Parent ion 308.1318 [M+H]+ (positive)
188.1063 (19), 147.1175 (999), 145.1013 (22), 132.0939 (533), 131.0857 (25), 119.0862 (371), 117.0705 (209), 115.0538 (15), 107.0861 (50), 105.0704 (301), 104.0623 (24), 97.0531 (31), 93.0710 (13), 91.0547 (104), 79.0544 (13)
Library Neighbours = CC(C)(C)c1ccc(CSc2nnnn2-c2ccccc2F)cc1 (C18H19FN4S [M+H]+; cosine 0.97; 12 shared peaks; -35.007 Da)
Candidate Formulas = C16H21NO3S (+1.0 ppm), C12H20F2N3O2P (-5.2 ppm), C11H21F4NO2S (+5.2 ppm), C14H18FN5S (-7.1 ppm), C15H24Cl2FN (-8.0 ppm); 33 CHNOPSFCl formulas within 10 ppm
Formula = C16H21NO3S
Smiles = c1cc(CS(=O)(=O)Cc2cc(C)no2)ccc1C(C)(C)C
Instrument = Bruker timsTOF Pro 2
Collision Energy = 40 eV
Ccs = 176.4
